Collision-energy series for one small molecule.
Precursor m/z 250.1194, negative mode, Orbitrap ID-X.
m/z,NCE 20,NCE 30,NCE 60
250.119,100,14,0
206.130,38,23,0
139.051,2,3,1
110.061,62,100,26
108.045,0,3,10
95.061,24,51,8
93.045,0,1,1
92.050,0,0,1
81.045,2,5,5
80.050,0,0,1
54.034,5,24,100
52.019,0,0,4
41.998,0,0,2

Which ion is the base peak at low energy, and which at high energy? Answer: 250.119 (C12H16N3O3-) and 54.034 (C3H4N-), respectively.
Which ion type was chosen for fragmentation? [M-H]-
Major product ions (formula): 206.130 C11H16N3O-, 110.061 C6H8NO-, 108.045 C6H6NO-, 95.061 C5H7N2-, 54.034 C3H4N-
Identify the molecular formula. C12H17N3O3
Output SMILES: Cc1cc(C(=O)N2CCCCC2C(=O)O)n(C)n1
